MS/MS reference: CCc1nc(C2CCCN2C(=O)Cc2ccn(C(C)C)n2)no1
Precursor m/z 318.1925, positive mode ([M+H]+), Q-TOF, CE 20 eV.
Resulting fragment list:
• 70.066 → 18
• 123.093 → 7
• 151.088 → 30
• 168.114 → 58
• 220.145 → 3
• 318.193 → 100
Collision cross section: 179.1
